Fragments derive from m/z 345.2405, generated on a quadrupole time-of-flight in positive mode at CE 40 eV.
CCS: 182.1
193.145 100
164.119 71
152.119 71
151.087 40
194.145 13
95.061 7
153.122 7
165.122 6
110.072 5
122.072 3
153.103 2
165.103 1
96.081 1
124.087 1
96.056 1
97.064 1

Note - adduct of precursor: [M+H]+. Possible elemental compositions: C18H28N6O (+2.2 ppm), C16H33N4O2P (-2.6 ppm), C17H33ClN4O (-3.1 ppm), C18H36N2S2 (+3.6 ppm), C15H32N6OS (-7.6 ppm); 17 CHNOPSFCl formulas within 10 ppm. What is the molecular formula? C18H28N6O. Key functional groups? secondary amine; pyrazole. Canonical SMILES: n1(C)nccc1C1OCCC1CNCCc1nnc2n1CCCCC2.
